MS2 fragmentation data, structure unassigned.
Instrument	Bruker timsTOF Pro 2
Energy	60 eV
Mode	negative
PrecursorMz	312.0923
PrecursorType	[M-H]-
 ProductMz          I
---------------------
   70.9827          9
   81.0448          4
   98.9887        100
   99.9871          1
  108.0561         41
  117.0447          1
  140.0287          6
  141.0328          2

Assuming [M-H]-, what neutral mass results? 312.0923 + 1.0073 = 313.0996 Da.
Mass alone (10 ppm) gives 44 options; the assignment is C15H15N5OS, error -0.5 ppm, RDBE 11.
Working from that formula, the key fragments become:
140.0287 C5H6N3S-, loss of C10H8N2O
108.0561 C5H6N3-, loss of C10H8N2OS
Annotated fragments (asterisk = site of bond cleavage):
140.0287 *Sc1nncn1C1CC1
108.0561 *c1nncn1C1CC1
On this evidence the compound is N-(2-cyanophenyl)-3-[(4-cyclopropyl-4H-1,2,4-triazol-3-yl)sulfanyl]propanamide (C15H15N5OS), SMILES N#Cc1ccccc1NC(=O)CCSc1nncn1C1CC1.
